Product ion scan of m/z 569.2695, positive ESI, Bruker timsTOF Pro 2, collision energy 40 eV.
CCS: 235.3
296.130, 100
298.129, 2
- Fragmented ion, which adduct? [2M+Na]+
- Predicted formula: C13H23NO3S
